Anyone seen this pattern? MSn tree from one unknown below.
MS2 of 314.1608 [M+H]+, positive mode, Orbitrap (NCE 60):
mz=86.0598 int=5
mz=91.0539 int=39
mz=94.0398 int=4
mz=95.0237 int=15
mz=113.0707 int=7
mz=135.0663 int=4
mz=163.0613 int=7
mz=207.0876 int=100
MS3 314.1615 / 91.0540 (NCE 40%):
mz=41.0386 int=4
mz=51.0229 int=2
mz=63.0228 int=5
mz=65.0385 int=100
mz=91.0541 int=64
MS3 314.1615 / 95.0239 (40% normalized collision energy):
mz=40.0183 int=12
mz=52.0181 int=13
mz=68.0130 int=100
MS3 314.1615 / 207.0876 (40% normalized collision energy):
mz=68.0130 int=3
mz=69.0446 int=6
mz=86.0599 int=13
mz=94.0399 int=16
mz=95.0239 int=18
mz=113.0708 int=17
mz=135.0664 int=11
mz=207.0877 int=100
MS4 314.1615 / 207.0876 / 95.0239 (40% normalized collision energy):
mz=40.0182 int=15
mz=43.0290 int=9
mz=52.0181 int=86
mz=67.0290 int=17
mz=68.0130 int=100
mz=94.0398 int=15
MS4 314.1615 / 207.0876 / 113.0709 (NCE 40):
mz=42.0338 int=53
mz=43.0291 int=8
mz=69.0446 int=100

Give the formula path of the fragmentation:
C16H20N5O2+, minus C9H13N5O2 gives C7H7+
C16H20N5O2+, minus C7H9N gives C9H11N4O2+
formula: C16H19N5O2
smiles: Nc1nc(N2CCOCC2)ncc1C(=O)NCc1ccccc1
name: 4-AMINO-N-BENZYL-2-(MORPHOLIN-4-YL)PYRIMIDINE-5-CARBOXAMIDE
